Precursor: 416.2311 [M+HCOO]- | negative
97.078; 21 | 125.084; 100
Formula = C20H29N5O2
Fragments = 125.084 C5H9N4-
Smiles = COc1ccc(C2(NC(=O)C(C)n3nnnc3C(C)(C)C)CCCC2)cc1
Instrument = Bruker timsTOF Pro 2
Collision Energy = 60 eV
Ccs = 199.1
